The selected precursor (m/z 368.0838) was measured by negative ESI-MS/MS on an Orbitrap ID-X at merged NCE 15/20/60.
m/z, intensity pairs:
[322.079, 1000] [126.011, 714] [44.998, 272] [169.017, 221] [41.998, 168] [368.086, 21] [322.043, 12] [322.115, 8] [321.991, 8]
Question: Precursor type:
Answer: [M+HCOO]-
Question: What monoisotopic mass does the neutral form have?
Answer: 323.0859
Question: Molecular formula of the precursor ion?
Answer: C16H19ClN3O3S-
Question: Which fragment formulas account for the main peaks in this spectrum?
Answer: 322.079 C15H17ClN3OS-, 169.017 C7H6ClN2O-, 126.011 C6H5ClN-, 41.998 CNO-
Question: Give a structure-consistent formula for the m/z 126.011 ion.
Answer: C6H5ClN-
Question: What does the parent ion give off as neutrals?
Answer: CH2O2 (formic acid from the adduct) to 322.079
Question: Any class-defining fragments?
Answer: 41.998 = cyanate
Question: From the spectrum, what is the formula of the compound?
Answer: C15H18ClN3OS
Question: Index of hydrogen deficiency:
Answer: 8
Question: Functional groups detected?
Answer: tertiary amine, urea, benzene ring, thiophene, aryl chloride
Question: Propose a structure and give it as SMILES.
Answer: CN(C)C(CNC(=O)Nc1ccc(Cl)cc1)c1cccs1
